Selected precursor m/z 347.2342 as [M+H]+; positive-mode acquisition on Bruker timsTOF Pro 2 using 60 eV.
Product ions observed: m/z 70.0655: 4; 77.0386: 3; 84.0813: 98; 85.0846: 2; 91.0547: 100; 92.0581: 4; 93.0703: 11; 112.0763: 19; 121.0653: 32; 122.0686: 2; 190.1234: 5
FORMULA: C20H30N2O3
SMILES: C1(O)(CNCc2ccccc2OCC(=O)N2CCCC2)CCCCC1
